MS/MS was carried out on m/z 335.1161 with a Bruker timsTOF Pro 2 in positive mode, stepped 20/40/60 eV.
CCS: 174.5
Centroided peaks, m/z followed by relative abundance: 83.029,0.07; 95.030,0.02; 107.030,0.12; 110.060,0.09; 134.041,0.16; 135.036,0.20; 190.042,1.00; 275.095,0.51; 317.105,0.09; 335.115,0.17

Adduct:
[M+H]+
Formula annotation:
C15H15FN4O4
Which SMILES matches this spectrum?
O=C(O)CC1CN(C(=O)c2cnn(-c3ccc(F)cc3)n2)CCO1
Assigned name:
2-{4-[2-(4-fluorophenyl)-2H-1,2,3-triazole-4-carbonyl]morpholin-2-yl}acetic acid
